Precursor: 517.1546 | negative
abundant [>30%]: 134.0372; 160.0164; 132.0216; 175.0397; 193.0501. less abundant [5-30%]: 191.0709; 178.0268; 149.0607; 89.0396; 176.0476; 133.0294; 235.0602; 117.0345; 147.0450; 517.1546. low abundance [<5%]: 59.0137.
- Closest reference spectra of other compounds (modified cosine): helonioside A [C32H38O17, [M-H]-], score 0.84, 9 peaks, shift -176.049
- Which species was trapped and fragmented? [M-H]-
- Neutral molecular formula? C22H30O14
- What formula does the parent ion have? C22H29O14-
- How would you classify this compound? Cinnamic acids and derivatives / Hydroxycinnamic acids and derivatives
- Biosynthetic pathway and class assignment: Shikimates and Phenylpropanoids; Phenylpropanoids (C6-C3)
- Which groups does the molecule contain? ester; phenol; alcohol; methoxy; glycoside; benzene ring
- What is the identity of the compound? Arillatose B
- Candidate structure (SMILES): COc1cc(C=CC(=O)OCC2OC(OC3(CO)OC(CO)C(O)C3O)C(O)C(O)C2O)ccc1O
- MS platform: Orbitrap ID-X, MSn scans merged into one pseudo-MS2
- Collision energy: merged NCE 20/30/40/60
